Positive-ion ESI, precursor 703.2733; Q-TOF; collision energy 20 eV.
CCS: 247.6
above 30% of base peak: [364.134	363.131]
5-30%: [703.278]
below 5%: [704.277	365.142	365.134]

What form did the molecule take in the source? [2M+Na]+
Formula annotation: C19H20N2O4
